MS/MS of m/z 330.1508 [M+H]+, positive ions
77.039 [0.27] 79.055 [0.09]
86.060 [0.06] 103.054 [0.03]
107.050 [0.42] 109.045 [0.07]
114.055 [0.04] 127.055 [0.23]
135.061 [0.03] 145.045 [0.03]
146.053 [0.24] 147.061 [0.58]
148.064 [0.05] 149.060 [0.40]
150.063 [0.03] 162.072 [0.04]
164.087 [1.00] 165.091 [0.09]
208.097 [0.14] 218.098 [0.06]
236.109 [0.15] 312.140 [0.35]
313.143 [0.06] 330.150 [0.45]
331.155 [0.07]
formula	C19H20FNO3
neutral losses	H2O (water) to 312.140
diagnostic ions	109.045 = fluorobenzyl; 77.039 = phenyl
smiles	Fc1ccc(C2CC(O)CN2C(=O)CCOc2ccccc2)cc1
instrument	Bruker timsTOF Pro 2
collision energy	stepped 20/40/60 eV
ccs	180.3
